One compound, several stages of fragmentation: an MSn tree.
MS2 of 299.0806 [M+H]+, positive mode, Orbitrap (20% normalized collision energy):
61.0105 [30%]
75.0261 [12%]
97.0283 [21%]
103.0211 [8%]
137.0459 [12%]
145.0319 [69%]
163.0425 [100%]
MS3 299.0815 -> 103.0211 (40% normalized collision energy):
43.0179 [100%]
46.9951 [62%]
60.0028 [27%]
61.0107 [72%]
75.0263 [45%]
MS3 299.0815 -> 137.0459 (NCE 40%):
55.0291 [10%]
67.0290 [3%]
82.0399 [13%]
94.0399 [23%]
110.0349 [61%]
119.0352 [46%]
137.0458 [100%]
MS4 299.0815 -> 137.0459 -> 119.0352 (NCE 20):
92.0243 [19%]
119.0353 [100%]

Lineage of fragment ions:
C11H15N4O4S+ -(C7H8N4O3)-> C4H7OS+
C11H15N4O4S+ -(C6H10O3S)-> C5H5N4O+ -(H2O)-> C5H3N4+
formula: C11H14N4O4S
smiles: CSCC1OC(n2cnc3c(=O)nc[nH]c32)C(O)C1O
name: 5'-Methylthioinosine
